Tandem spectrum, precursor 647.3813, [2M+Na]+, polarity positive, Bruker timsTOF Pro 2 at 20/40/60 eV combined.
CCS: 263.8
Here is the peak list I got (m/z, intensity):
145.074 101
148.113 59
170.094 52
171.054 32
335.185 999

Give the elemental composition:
C18H24N4O
Precursor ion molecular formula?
C36H48N8NaO2+
Proposed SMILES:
N(C(=O)NCc1ccc(NCCC)cc1)C(C)c1ccccn1
